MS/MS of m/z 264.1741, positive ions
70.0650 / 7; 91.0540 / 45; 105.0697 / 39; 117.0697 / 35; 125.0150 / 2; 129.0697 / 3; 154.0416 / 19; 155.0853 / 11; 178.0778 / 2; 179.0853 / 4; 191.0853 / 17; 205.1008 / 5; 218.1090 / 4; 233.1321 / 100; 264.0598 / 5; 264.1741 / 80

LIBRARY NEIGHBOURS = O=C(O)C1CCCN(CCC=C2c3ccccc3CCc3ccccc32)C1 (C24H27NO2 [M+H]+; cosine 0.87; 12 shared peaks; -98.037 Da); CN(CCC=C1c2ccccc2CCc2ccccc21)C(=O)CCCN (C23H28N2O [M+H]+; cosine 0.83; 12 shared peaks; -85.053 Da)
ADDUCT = [M+H]+
NEUTRAL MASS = 263.1674
FORMULA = C19H21N
PRECURSOR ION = C19H22N+
FRAGMENTS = 233.1321 C18H17+, 205.1008 C16H13+, 191.0853 C15H11+, 155.0853 C12H11+, 117.0697 C9H9+, 105.0697 C8H9+, 91.0540 C7H7+, 70.0650 C4H8N+
CLASS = Benzenoids > Dibenzocycloheptenes
SMILES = CNCCC=C1c2ccccc2CCc2ccccc21
NAME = nortriptyline
INSTRUMENT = Orbitrap ID-X
COLLISION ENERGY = NCE 20%
